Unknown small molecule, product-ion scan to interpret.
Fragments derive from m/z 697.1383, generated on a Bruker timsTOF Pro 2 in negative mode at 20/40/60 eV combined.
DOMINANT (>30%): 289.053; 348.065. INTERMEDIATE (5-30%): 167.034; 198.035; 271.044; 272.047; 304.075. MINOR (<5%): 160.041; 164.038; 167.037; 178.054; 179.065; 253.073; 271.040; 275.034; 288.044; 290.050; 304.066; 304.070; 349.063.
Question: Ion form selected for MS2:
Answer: [2M-H]-
Question: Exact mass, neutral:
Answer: 349.0717
Question: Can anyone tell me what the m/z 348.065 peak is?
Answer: C17H15ClNO5-
Question: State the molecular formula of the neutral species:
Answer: C17H16ClNO5
Question: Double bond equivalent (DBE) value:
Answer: 10
Question: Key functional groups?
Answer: carboxylic acid; amide; phenol; methoxy; benzene ring; aryl chloride
Question: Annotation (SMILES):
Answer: COc1ccc(O)c(C(=O)N(CC(=O)O)Cc2ccc(Cl)cc2)c1
